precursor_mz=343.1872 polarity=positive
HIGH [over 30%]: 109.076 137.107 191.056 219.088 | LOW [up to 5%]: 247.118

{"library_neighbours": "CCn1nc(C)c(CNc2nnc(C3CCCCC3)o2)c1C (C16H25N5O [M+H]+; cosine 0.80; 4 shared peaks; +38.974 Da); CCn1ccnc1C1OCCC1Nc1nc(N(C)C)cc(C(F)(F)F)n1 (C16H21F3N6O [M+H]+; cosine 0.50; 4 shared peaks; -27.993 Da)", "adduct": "[M+H]+", "neutral_mass": "342.1804", "formula": "C17H22N6O2", "fragments": "219.088 C10H11N4O2+, 137.107 C8H13N2+, 109.076 C6H9N2+", "rdbe": "10", "smiles": "CCn1c(NCCCn2nc(C)cc2C)nc2cc(C(=O)O)cnc21", "instrument": "Orbitrap ID-X", "collision_energy": "NCE 60"}
